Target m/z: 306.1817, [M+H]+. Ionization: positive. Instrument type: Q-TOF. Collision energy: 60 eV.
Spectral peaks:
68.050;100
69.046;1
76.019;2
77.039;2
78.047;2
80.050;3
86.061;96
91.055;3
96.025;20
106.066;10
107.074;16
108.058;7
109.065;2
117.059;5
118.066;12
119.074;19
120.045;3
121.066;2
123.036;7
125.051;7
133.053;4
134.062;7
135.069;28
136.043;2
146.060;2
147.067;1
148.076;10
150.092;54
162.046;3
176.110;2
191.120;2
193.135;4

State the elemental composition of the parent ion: C16H24N3O3+. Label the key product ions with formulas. 150.092 C9H12NO+, 86.061 C4H8NO+, 68.050 C4H6N+. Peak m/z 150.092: C9H12NO+. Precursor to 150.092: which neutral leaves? C7H12N2O2. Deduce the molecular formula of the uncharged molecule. C16H23N3O3. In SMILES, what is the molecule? COc1cccc(N2CCN(C(=O)C3CC(O)CN3)CC2)c1.
